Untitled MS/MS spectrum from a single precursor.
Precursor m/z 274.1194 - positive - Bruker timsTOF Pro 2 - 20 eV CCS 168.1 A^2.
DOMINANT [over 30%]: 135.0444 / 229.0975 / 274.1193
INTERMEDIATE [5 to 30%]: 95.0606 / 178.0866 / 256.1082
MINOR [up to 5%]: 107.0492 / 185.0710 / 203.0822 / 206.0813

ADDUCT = [M+H]+
FRAGMENTS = 178.0866 C10H12NO2+; 135.0444 C8H7O2+; 95.0606 C5H7N2+
FORMULA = C14H15N3O3
SMILES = CC(C(=O)NCc1ccc(C(=O)O)cc1)n1cccn1
